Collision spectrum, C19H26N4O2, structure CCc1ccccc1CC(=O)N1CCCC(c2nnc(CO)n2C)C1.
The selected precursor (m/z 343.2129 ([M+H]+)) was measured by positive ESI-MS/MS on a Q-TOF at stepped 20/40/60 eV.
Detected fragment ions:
# mass  Rel. Int.  ion
91.0546  11  C7H7+
117.0703  7  C9H9+
119.0859  28  C9H11+
140.0824  13  C6H10N3O+
168.1136  61  C8H14N3O+
180.1135  8  C9H14N3O+
197.1399  54  C9H17N4O+
343.2136  100  C19H27N4O2+
